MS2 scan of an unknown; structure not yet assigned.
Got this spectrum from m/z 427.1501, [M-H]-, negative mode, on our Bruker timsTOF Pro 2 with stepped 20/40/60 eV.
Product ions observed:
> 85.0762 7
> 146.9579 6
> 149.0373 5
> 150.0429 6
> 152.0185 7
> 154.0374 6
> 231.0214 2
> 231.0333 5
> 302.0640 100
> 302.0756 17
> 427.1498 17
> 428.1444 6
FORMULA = C18H28N4O4S2
SMILES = CC(=O)NCc1ccc(S(=O)(=O)N2CCN(C(=O)NC3CCCCC3)CC2)s1
